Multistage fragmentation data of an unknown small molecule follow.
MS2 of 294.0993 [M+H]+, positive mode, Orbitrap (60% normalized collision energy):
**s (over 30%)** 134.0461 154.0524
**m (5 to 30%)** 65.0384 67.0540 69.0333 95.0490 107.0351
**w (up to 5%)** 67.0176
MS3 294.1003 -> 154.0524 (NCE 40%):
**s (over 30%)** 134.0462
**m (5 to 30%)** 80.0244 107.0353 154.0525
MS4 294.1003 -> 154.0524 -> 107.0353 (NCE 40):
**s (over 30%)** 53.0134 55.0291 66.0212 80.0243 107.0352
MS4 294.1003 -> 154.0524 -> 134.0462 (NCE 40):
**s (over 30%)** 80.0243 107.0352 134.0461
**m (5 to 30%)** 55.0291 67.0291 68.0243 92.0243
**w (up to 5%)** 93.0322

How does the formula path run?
C12H13FN5O3+ -(C7H8O3)-> C5H5FN5+ -(CH2FN)-> C4H3N4+
C12H13FN5O3+ -(C7H8O3)-> C5H5FN5+ -(FH)-> C5H4N5+
Question: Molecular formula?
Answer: C12H12FN5O3
Question: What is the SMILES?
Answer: C#CC1(CO)OC(n2cnc3c(N)nc(F)nc32)CC1O
Question: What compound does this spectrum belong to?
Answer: Islatravir
